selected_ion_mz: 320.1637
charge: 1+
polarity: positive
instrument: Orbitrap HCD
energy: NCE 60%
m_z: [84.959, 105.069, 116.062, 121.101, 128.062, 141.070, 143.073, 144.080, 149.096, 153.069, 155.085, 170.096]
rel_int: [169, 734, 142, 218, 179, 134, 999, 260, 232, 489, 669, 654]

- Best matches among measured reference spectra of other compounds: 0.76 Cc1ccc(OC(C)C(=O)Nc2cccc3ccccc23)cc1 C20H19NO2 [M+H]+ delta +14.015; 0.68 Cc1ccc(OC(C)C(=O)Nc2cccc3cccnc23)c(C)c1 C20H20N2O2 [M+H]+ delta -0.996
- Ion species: [M+H]+
- Exact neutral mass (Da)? 319.1572
- Which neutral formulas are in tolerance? C21H21NO2 (-2.5 ppm), C13H23ClFN5O (-3.4 ppm), C14H21N7S (-4.7 ppm); 15 CHNOPSFCl formulas within 5 ppm
- Write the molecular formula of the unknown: C21H21NO2
- Precursor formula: C21H22NO2+
- 2D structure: Cc1ccc(OC(C)C(=O)Nc2ccc3ccccc3c2)c(C)c1
- So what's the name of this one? 2-(2,4-dimethylphenoxy)-N-(2-naphthyl)propanamide
